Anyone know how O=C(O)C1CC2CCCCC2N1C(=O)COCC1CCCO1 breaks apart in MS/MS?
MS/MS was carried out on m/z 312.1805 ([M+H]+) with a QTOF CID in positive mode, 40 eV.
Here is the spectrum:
m/e         rel_int (%) Ion
266.1752    7           C15H24NO3+
228.1237    6           C11H18NO4+
182.1187    79          C10H16NO2+
170.1176    7           C9H16NO2+
152.1084    6           C9H14NO+
136.1128    10          C9H14N+
135.0815    8           C9H11O+
124.1131    100         C8H14N+
115.0764    27          C6H11O2+
109.1018    6           C8H13+
107.0866    12          C8H11+
85.0658     86          C5H9O+
